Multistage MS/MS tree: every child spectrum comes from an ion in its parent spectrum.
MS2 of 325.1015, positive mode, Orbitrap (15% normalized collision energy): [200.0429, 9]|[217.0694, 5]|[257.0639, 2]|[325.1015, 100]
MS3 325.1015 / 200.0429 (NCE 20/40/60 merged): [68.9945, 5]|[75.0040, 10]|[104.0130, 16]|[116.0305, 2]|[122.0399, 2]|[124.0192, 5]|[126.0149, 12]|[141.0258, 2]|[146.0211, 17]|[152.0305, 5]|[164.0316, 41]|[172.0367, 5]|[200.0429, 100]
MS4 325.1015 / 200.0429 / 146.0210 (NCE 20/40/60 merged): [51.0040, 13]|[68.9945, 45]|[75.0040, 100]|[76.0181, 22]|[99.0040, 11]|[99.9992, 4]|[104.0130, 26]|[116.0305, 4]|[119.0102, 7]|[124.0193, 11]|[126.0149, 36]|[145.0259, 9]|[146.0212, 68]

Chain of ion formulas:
C13H12F3N6O+, minus C5H7N3O gives C8H5F3N3+, minus C2H2N2 gives C6H3F3N+
ADDUCT: [M+H]+
FORMULA: C13H11F3N6O
SMILES: O=C(Cn1ccnc1)NCc1nnc2cc(C(F)(F)F)ccn12
